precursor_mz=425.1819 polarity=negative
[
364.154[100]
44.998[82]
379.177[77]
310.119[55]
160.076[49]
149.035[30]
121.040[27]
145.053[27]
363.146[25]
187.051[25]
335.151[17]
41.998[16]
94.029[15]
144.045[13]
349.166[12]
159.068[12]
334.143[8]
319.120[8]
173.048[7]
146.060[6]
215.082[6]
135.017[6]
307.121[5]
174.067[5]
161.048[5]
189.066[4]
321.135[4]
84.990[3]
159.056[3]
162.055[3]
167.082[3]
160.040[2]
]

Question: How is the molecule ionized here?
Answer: [M+HCOO]-
Question: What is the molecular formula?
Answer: C21H24N4O3
Question: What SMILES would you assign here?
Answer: CC1(C)C(=O)Nc2cc(C(=O)NCc3cccc(N4CCOCC4)n3)ccc21
Question: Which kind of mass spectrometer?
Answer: Orbitrap ID-X
Question: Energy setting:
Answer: NCE 60%
